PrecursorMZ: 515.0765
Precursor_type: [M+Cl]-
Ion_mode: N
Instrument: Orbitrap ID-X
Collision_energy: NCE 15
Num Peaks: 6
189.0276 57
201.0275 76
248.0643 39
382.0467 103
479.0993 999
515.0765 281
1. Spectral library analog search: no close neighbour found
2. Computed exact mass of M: 480.1079
3. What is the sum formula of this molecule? C21H19F3N4O4S
4. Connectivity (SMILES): Cc1cc(CSc2ccccc2C(=O)NCCNc2ccc(C(F)(F)F)cc2[N+](=O)[O-])on1
